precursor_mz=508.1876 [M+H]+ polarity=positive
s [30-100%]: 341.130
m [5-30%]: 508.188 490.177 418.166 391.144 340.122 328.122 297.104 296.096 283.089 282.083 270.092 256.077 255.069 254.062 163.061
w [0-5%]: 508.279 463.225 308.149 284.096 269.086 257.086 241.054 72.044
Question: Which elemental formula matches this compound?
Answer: C23H25N9O3S
Question: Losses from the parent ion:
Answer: H2O (water) to 490.177
Question: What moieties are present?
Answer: amide, pyridine, morpholine, thiophene, pyrimidine
Question: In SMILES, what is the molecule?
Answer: c12sc(CN(C)c3ncc(C(=O)NO)cn3)cc1nc(-c1ccc(NC)nc1)nc2N1CCOCC1
Question: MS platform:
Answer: Orbitrap ID-X
Question: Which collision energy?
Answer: merged NCE 20/45/60
